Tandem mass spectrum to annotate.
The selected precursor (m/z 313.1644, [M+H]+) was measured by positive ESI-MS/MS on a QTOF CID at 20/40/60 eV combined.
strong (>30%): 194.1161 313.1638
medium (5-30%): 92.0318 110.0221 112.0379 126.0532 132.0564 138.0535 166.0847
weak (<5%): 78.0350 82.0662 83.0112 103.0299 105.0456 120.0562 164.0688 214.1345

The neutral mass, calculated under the [M+H]+ assumption, is 313.1644 - 1.0073 = 312.1571 Da.
A 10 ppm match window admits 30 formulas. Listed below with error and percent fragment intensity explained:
C10H17FN10O +0.1 ppm, 97%
C15H19F3N4 +3.0 ppm, 100%
C13H16N10 +3.8 ppm, 96%
Second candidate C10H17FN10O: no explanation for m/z 92.0318. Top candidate C15H19F3N4: C3H4F2N+.
Looks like C15H19F3N4 is the answer: fragments fit, +3.0 ppm, RDBE 7.
With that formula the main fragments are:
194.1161 C9H15F3N+, loss of C6H5N3
166.0847 C7H11F3N+, loss of C8H9N3
138.0535 C5H7F3N+, loss of C10H13N3
132.0564 C7H6N3+, loss of C8H14F3N
126.0532 C4H7F3N+, loss of C11H13N3
112.0379 C3H5F3N+, loss of C12H15N3
110.0221 C3H3F3N+, loss of C12H17N3
105.0456 C6H5N2+, loss of C9H15F3N2
92.0318 C3H4F2N+, loss of C12H16FN3
Substructures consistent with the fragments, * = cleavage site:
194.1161 *CCC1CCN(CC(F)(F)F)CC1
166.0847 *C1CCN(CC(F)(F)F)CC1
132.0564 *CNc1ncccc1C#N
105.0456 *c1ncccc1C#N
Structure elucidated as N#Cc1cccnc1NCCC1CCN(CC(F)(F)F)CC1; its formula is C15H19F3N4.
